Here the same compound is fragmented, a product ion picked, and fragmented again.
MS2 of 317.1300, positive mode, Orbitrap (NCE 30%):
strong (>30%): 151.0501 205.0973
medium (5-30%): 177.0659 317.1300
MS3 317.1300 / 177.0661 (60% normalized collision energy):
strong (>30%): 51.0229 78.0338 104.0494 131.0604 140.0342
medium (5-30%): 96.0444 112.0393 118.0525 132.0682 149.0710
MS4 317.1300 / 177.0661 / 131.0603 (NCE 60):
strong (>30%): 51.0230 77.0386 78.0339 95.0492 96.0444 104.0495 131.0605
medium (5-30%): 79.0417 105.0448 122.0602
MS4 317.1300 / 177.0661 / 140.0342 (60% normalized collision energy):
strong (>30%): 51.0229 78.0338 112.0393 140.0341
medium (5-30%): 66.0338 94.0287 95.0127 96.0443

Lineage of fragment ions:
C17H18FN2O3+, minus C8H9FO gives C9H9N2O2+, minus CH2O2 gives C8H7N2+
Anyone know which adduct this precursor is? [M+H]+
What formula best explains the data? C17H17FN2O3
Structure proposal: O=C(O)c1ccc(N2CCC(Oc3ccc(F)cc3)CC2)nc1
